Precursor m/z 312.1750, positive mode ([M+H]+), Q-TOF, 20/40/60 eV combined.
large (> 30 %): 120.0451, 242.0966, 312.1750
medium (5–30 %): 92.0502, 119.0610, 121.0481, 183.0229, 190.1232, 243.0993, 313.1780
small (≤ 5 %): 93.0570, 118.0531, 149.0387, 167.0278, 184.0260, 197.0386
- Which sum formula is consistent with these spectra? C15H25N3O2S
- Which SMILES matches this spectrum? CN(C)S(C)(=O)=NC(=O)c1ccc(NCC(C)(C)C)cc1
- Record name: N-[(dimethylamino)(methyl)oxo-lambda6-sulfanylidene]-4-[(2,2-dimethylpropyl)amino]benzamide
